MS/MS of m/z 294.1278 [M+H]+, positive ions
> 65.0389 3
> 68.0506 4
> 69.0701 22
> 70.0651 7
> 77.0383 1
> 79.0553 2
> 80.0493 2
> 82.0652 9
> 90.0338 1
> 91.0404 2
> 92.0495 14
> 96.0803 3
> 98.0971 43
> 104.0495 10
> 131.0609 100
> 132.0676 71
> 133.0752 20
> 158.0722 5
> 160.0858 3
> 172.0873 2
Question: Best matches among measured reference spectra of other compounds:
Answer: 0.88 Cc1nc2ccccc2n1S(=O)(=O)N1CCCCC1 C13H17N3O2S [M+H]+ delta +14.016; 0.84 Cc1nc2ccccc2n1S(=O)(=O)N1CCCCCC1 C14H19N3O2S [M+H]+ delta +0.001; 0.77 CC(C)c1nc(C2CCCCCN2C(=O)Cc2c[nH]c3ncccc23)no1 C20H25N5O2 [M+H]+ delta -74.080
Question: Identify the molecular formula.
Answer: C14H19N3O2S
Question: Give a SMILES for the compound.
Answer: Cc1nc2ccccc2n1S(=O)(=O)N1CCC(C)CC1
Question: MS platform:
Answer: Bruker timsTOF Pro 2
Question: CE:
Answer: 60 eV
Question: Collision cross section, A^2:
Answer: 162.2
